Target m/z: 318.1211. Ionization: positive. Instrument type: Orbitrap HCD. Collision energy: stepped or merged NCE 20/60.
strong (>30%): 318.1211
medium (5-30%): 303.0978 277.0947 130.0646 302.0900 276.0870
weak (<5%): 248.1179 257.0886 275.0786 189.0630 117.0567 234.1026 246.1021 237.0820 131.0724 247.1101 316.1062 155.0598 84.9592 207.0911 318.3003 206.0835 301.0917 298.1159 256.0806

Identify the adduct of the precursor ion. [M+H]+. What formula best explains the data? C17H14F3N3. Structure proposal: c12nc3c(c(C(F)(F)F)n1nc(C)c2-c1ccccc1)CCC3. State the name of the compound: 2-methyl-3-phenyl-8-(trifluoromethyl)-6,7-dihydro-5H-cyclopenta[d]pyrazolo[1,5-a]pyrimidine.
